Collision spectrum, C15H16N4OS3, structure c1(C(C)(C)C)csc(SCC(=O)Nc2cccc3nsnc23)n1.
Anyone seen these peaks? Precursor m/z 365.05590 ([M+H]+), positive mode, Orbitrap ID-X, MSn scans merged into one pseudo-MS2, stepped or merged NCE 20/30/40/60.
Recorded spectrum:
strong: 58.99488 [C2H3S+] 102.96685 186.04047 [C8H12NS2+] 214.03548 [C9H12NOS2+] 365.05534 [C15H17N4OS3+]
medium: 44.97932 [CHS+] 76.95128 192.02250 [C8H6N3OS+]
